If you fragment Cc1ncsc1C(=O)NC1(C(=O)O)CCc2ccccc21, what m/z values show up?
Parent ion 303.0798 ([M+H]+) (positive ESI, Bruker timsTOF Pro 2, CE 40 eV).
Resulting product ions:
mz=73.012, i=0.12 | mz=91.055, i=0.03, ion=C7H7+ | mz=100.022, i=0.86, ion=C4H6NS+ | mz=105.071, i=0.05, ion=C8H9+ | mz=115.055, i=0.31, ion=C9H7+ | mz=117.071, i=0.08, ion=C9H9+ | mz=126.001, i=0.20, ion=C5H4NOS+ | mz=132.081, i=0.07, ion=C9H10N+ | mz=133.065, i=0.25, ion=C9H9O+ | mz=143.028, i=1.00, ion=C5H7N2OS+ | mz=158.061, i=0.09, ion=C10H8NO+ | mz=257.076, i=0.06, ion=C14H13N2OS+
